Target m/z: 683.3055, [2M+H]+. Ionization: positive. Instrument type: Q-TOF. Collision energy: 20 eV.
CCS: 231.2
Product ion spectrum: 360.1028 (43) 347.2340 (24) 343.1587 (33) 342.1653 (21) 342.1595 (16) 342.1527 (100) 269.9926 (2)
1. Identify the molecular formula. C17H19N5O3
